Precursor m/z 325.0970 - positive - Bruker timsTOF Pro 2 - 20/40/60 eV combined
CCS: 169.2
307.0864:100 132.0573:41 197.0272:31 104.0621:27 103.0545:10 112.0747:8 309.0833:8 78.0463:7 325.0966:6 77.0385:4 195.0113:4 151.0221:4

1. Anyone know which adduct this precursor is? [M+H]+
2. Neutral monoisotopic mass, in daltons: 324.0892
3. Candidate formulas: C13H22ClO5P (+1.2 ppm), C13H16N4O4S (+1.5 ppm), C13H13FN4O5 (+8.4 ppm), C8H20ClF2N4O3P (-10.0 ppm); 73 CHNOPSFCl formulas within 10 ppm
4. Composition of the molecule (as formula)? C13H16N4O4S
5. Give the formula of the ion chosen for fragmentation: C13H17N4O4S+
6. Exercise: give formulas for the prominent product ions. 307.0864 C13H15N4O3S+; 197.0272 C9H9O3S+; 104.0621 C8H8+
7. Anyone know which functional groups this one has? carboxylic acid, sulfonamide, benzene ring
8. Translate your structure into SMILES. Cc1cc(C)c(S(=O)(=O)Nc2nnn(C)c2C)cc1C(=O)O
